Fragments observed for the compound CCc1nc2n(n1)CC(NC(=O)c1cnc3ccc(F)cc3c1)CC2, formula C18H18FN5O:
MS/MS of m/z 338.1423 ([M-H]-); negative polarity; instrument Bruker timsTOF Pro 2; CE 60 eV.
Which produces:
mz <- c(95.0490, 109.0643, 110.0722, 122.0727, 126.0362, 146.0413, 148.0876)
intensity <- c(6, 10, 3, 3, 8, 100, 6)
ann <- c(NA, NA, "C5H8N3-", "C6H8N3-", NA, "C9H5FN-", "C8H10N3-")
Ion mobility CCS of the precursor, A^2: 186.8
